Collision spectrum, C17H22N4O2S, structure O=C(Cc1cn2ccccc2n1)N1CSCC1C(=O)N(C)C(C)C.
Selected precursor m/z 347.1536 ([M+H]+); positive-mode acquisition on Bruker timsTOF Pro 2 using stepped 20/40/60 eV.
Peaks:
Mass       Height     Ion
--------------------------------
78.0342    5          C5H4N+
88.0218    5          C3H6NS+
105.0454   16
131.0613   100        C8H7N2+
159.0562   70         C9H7N2O+
171.0560   3          C10H7N2O+
246.0702   11         C12H12N3OS+
274.0650   9          C13H12N3O2S+
347.1548   40         C17H23N4O2S+
